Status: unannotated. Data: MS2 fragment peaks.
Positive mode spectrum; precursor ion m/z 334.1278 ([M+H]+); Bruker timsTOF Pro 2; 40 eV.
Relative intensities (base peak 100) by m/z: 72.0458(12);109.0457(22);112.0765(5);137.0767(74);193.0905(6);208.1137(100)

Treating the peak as [M+H]+ leaves a neutral of 334.1278 - 1.0073 = 333.1205 Da.
formula_candidates=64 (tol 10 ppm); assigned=C18H20FNO2S; error=+1.9 ppm; rdbe=9
Taking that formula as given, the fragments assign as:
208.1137 C12H15FNO+, loss of C6H6OS
193.0905 C11H12FNO+, loss of C7H9OS
137.0767 C9H10F+, loss of C9H11NO2S
112.0765 C6H10NO+, loss of C12H11FOS
109.0457 C7H6F+, loss of C11H15NO2S; fluorobenzyl
72.0458 C3H6NO+, loss of C15H15FOS
Suggested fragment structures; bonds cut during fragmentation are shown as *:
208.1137 *CCNC(=O)C(C)(C)c1ccc(F)cc1
193.0905 *CNC(=O)C(C)(C)c1ccc(F)cc1
137.0767 *C(C)(C)c1ccc(F)cc1
112.0765 *CCNC(=O)C(*)(C)C
What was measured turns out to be CC(C)(C(=O)NCCS(=O)c1ccccc1)c1ccc(F)cc1, i.e. C18H20FNO2S.
